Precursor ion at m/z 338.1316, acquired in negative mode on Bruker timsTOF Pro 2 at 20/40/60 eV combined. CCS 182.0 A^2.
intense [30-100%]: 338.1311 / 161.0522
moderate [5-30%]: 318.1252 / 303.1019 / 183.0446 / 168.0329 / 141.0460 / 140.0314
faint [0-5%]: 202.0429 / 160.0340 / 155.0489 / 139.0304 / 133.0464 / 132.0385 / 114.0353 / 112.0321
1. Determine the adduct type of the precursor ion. [M-H]-
2. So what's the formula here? C19H18FN3O2
3. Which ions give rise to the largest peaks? 318.1252 C19H16N3O2-; 168.0329 C10H4N2O-; 161.0522 C9H6FN2-
4. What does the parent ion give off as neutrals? FH (hydrogen fluoride) to 318.1252
5. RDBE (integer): 12
6. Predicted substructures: amide; methoxy; benzene ring; pyrazole; aryl fluoride
7. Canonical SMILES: COc1cccc(C(C)NC(=O)c2c[nH]nc2-c2ccccc2F)c1
8. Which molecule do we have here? 3-(2-fluorophenyl)-N-[1-(3-methoxyphenyl)ethyl]-1H-pyrazole-4-carboxamide
